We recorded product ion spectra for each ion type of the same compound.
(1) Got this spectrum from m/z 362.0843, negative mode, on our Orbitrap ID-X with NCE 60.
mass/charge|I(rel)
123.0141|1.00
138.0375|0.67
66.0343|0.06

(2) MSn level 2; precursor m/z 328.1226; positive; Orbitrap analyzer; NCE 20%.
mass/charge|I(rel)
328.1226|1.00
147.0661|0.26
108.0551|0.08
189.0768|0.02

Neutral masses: 327.1149 from 362.0843 as [M+Cl]-; 327.1153 from 328.1226 as [M+H]+.
1. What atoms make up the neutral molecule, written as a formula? C16H17N5OS
2. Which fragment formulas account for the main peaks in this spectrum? from the [M+H]+ precursor, 147.0661 C7H7N4+
3. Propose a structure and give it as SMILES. CSc1ccc(NC(=O)CCNc2cnc3cnccn23)cc1
4. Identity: 3-({IMIDAZO[1,2-A]PYRAZIN-3-YL}AMINO)-N-[4-(METHYLSULFANYL)PHENYL]PROPANAMIDE
